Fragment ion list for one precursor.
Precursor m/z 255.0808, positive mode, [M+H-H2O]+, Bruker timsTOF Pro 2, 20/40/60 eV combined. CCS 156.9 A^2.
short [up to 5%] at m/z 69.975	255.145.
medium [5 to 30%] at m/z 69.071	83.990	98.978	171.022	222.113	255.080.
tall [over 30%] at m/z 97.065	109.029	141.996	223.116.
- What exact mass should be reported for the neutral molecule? 272.0831
- Interpret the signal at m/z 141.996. C5H4NO2S+
- Suggest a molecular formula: C11H16N2O4S
- Identify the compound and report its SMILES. CCCC(CNC(=O)c1cc(OC)ns1)C(=O)O
